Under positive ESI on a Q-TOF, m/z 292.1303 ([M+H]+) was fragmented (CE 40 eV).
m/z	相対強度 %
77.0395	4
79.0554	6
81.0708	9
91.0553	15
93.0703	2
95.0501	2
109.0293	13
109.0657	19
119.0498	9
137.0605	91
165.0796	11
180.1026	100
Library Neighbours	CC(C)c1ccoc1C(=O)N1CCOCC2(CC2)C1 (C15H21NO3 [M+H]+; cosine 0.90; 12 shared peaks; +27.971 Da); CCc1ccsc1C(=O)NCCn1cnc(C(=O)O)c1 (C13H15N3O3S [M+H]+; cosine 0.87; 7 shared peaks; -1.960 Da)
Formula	C14H17N3O4
Fragments	180.1026 C10H14NO2+; 165.0796 C9H11NO2+; 137.0605 C8H9O2+; 119.0498 C8H7O+; 109.0657 C7H9O+; 109.0293 C6H5O2+; 91.0553 C7H7+; 81.0708 C6H9+
Smiles	CC(C)c1ccoc1C(=O)NCCn1cnc(C(=O)O)c1
Name	1-(2-{[3-(propan-2-yl)furan-2-yl]formamido}ethyl)-1H-imidazole-4-carboxylic acid
